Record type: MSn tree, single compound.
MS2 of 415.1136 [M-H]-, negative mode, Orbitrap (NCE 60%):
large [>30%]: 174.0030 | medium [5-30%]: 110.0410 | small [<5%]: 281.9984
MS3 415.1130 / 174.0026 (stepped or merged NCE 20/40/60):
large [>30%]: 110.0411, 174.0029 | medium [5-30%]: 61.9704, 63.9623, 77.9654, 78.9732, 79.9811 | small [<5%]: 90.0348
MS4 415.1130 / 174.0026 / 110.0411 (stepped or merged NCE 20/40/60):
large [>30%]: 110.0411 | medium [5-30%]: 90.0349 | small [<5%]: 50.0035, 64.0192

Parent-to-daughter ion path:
C21H20FN2O4S-, minus C15H15NO2 gives C6H5FNO2S-
Formula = C21H21FN2O4S
Class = Indoles and derivatives / Carbazoles
Smiles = O=C(O)CCn1c2c(c3ccccc31)CC(NS(=O)(=O)c1ccc(F)cc1)CC2
Name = Ramatroban
